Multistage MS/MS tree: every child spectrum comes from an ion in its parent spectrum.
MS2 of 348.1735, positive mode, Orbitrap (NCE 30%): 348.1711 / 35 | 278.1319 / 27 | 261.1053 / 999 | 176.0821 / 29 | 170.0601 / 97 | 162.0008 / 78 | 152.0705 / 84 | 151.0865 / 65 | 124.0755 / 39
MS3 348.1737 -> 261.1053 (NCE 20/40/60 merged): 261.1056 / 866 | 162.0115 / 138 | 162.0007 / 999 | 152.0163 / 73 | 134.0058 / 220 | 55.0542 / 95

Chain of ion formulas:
C18H26N3O2S+ -(C4H9NO)-> C14H17N2OS+
Which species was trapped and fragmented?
[M+H]+
Empirical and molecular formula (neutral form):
C18H25N3O2S
SMILES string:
CC(C)C(=O)NC(=S)Nc1ccc(C(=O)N2CCCCCC2)cc1
